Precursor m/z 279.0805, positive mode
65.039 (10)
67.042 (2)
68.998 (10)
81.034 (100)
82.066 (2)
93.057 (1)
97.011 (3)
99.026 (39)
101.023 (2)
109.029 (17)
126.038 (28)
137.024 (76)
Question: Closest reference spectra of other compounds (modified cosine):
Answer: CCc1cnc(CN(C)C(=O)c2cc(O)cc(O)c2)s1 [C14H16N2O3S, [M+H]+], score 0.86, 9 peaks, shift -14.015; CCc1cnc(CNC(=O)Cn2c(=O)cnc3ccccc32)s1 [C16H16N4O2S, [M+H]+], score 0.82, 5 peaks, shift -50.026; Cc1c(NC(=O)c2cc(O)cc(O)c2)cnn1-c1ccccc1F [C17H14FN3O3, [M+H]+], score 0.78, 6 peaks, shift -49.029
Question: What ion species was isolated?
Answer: [M+H]+
Question: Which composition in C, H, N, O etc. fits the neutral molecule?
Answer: C13H14N2O3S
Question: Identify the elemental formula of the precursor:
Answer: C13H15N2O3S+
Question: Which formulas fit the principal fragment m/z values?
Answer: 137.024 C7H5O3+; 126.038 C6H8NS+; 109.029 C6H5O2+; 81.034 C5H5O+; 65.039 C5H5+
Question: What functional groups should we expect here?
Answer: amide; phenol; benzene ring; thiazole
Question: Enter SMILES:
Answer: c1nc(CNC(=O)c2ccc(O)cc2O)sc1CC
Question: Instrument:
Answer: Bruker timsTOF Pro 2
Question: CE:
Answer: 60 eV
Question: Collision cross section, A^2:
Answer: 163.3
